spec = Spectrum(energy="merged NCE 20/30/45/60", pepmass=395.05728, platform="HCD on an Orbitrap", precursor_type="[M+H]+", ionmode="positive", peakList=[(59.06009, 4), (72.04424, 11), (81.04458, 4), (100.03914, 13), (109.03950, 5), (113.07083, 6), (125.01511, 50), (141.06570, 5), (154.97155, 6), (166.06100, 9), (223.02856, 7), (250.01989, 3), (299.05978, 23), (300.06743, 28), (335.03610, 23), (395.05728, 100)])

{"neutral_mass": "394.0503", "formula": "C16H15ClN4O4S", "fragments": "335.03610 C14H12ClN4O2S+, 299.05978 C14H11N4O2S+, 223.02856 C8H7N4O2S+, 125.01511 C7H6Cl+", "diagnostic_ions": "125.01511 = chlorobenzyl", "groups": "ester; methoxy; benzene ring; imidazole; pyrimidine; aryl chloride", "smiles": "COC(=O)Cn1c(Sc2cccc(Cl)c2)nc2c(=O)n(C)c(=O)n(C)c21"}
